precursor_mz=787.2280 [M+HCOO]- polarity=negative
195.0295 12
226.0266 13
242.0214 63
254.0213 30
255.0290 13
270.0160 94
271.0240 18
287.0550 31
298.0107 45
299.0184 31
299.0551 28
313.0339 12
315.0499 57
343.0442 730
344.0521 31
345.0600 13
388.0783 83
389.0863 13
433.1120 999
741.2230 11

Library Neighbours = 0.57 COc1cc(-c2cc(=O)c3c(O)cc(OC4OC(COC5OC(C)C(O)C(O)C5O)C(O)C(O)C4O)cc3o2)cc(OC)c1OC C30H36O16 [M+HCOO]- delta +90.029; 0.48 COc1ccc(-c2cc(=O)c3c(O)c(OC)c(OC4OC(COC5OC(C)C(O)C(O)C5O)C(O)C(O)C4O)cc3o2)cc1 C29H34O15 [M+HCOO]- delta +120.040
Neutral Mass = 742.2320
Formula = C33H42O19
Fragments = 433.1120 C21H21O10-; 388.0783 C19H16O9-; 344.0521 C17H12O8-; 343.0442 C17H11O8-; 270.0160 C14H6O6-; 242.0214 C13H6O5-
Class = Phenylpropanoids and polyketides > Flavonoids > Flavonoid glycosides
Groups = phenol; alcohol; glycoside; benzene ring
Smiles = c1(OC2OC(COC3OC(C)C(O)C(O)C3O)C(O)C(O)C2O)c(-c2ccc(OCCO)c(OCCO)c2)oc2cc(OCCO)cc(O)c2c1=O
Name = Troxerutin
Instrument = Orbitrap ID-X, MSn scans merged into one pseudo-MS2
Collision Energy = merged NCE 15/20/40/60
